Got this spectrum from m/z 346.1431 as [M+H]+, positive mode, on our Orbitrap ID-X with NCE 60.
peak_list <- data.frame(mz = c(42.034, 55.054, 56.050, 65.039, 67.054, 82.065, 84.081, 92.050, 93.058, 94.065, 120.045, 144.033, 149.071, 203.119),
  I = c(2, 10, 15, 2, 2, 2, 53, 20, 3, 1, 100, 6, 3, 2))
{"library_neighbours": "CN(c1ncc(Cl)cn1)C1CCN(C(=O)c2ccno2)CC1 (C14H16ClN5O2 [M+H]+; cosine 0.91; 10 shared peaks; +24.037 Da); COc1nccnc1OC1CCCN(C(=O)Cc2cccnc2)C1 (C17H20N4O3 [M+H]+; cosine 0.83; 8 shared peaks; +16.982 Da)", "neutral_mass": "345.1356", "candidate_formulas": "C17H20ClN5O (+0.5 ppm), C12H25FNO7P (+1.6 ppm), C12H28NO6PS (-4.8 ppm); 32 CHNOPSFCl formulas within 5 ppm", "formula": "C17H20ClN5O", "fragments": "120.045 C7H6NO+, 92.050 C6H6N+, 84.081 C5H10N+, 56.050 C3H6N+, 55.054 C4H7+", "diagnostic_ions": "84.081 = tetrahydropyridinium (piperidine type)", "smiles": "c1ccc(CC(=O)N2CCC(N(C)c3ncc(Cl)cn3)CC2)cn1", "name": "1-{4-[(5-chloropyrimidin-2-yl)(methyl)amino]piperidin-1-yl}-2-(pyridin-3-yl)ethan-1-one"}
